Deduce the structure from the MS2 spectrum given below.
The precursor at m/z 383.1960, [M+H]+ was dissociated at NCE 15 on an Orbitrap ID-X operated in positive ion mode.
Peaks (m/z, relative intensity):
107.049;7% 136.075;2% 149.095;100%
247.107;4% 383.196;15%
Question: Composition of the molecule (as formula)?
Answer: C22H26N2O4
Question: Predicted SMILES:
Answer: O=C(NCc1ccc(OCCC)cc1)C1CC(=O)N(c2ccc(OC)cc2)C1
